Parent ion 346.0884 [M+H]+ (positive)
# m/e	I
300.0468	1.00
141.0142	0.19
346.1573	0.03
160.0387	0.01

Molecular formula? C18H13F2NO4
Main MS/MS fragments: 300.0468 C16H8F2NO3+, 141.0142 C7H3F2O+
Translate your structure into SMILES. CCOC(=O)c1oc2ccccc2c1NC(=O)c1c(F)cccc1F
Which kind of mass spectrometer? Orbitrap ID-X
Collision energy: NCE 20
